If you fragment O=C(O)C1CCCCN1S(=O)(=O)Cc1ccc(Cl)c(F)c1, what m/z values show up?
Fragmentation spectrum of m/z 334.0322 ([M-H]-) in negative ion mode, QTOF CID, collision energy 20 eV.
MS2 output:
128.0713 = 21 "C6H10NO2-"; 143.0068 = 29 "C7H5ClF-"; 186.9967 = 17; 206.9686 = 32 "C7H5ClFO2S-"; 252.0594 = 4; 254.0750 = 8
290.0418 = 6 "C12H14ClFNO2S-"; 334.0323 = 100 "C13H14ClFNO4S-"
